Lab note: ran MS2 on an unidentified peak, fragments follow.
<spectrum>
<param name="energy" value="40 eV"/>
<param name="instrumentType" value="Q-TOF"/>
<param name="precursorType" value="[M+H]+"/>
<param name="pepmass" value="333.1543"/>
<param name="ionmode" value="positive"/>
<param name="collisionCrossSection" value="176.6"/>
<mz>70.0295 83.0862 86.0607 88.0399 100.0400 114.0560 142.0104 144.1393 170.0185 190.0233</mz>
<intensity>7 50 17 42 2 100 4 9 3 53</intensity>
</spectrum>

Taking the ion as [M+H]+, the neutral mass is 333.1543 - 1.0073 = 332.1470 Da.
Of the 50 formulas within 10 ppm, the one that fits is C14H19F3N4O2 (+3.0 ppm, RDBE 6).
Product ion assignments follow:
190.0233 C6H3F3N3O+, loss of C8H17NO
144.1393 C8H18NO+, loss of C6H2F3N3O
114.0560 C5H8NO2+, loss of C9H12F3N3
88.0399 C3H6NO2+, loss of C11H14F3N3
86.0607 C4H8NO+, loss of C10H12F3N3O
83.0862 C6H11+, loss of C8H9F3N4O2
70.0295 C3H4NO+, loss of C11H16F3N3O
The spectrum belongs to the C14H19F3N4O2 compound CC(C)CC1COCCN1C(=O)Nc1ccc(C(F)(F)F)nn1.
